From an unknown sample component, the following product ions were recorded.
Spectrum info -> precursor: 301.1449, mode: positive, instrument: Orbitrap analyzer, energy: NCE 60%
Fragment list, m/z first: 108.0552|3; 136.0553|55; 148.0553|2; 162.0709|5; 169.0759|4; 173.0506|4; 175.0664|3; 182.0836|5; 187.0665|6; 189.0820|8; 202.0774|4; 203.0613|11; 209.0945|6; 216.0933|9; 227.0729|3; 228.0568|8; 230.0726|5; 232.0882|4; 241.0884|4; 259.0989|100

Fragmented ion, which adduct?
[M+H]+
Formula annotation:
C16H17FN4O
Structure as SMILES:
Cc1nnc(OC(C)C)c2nn(-c3ccccc3F)c(C)c12
